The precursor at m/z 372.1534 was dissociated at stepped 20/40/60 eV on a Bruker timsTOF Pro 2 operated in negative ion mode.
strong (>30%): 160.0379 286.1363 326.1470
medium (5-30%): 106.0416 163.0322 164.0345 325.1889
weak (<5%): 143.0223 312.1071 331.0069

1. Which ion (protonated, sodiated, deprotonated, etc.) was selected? [M+HCOO]-
2. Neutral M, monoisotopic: 327.1558
3. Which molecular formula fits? C16H20F3N3O
4. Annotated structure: NC1CC12CCC(NC(=O)Cc1cnccc1C(F)(F)F)CC2
5. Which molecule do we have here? N-{1-aminospiro[2.5]octan-6-yl}-2-[4-(trifluoromethyl)pyridin-3-yl]acetamide
